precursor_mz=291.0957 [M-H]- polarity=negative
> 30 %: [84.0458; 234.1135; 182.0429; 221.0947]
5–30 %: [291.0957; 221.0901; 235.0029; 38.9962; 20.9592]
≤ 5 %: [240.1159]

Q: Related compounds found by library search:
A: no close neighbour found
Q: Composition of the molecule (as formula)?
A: C12H15F3N2O3
Q: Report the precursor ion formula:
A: C12H14F3N2O3-
Q: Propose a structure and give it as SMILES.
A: CCC(NC(=O)c1cc(C2CC2)no1)C(O)C(F)(F)F
Q: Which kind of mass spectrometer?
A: Bruker timsTOF Pro 2
Q: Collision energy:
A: 20/40/60 eV combined
Q: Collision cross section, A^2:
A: 170.5
